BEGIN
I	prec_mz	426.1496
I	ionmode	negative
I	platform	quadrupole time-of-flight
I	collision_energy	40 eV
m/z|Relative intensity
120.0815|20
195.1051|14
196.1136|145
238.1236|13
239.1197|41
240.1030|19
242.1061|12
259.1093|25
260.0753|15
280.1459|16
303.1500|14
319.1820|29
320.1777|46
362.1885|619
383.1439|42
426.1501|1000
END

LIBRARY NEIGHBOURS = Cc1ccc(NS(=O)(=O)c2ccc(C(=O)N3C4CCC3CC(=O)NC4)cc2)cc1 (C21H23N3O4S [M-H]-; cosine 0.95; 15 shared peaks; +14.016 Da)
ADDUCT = [M-H]-
FORMULA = C22H25N3O4S
SMILES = Cc1ccc(NS(=O)(=O)c2ccc(C(=O)N3C4CCC3CC(=O)NC4)cc2)cc1C
